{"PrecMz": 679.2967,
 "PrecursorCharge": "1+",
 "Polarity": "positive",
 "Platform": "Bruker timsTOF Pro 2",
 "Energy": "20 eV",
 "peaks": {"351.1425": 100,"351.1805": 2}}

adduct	[2M+Na]+
neutral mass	328.1535
formula	C17H20N4O3
